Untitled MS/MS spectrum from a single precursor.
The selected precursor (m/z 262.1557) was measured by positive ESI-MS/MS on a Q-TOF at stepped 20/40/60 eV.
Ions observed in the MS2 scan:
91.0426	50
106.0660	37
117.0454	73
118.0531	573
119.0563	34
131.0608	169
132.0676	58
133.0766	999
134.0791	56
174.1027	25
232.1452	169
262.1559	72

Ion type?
[M+H]+
Can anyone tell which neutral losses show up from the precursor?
CH2O (formaldehyde) to 232.1452
Composition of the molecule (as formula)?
C14H19N3O2
What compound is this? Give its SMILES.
CCC1(C(=O)NC(c2ncccn2)C2CC2)COC1
